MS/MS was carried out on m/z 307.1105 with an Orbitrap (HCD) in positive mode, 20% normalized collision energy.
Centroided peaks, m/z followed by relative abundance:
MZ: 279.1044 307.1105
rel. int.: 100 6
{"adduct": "[M+H]+", "neutral_mass": "306.1029", "candidate_formulas": "C16H11FN6 (+1.0 ppm), C7H20ClFN6O2S (-2.9 ppm), C11H21ClF2O5 (-4.4 ppm), C15H16ClFN4 (-5.0 ppm); 29 CHNOPSFCl formulas within 5 ppm", "formula": "C16H11FN6", "precursor_ion": "C16H12FN6+", "rdbe": "14", "name": "3-[1-(4-fluorophenyl)-1H-tetraazol-5-yl]-4-quinolinylamine", "smiles": "c12ccccc1ncc(-c1nnnn1-c1ccc(F)cc1)c2N"}
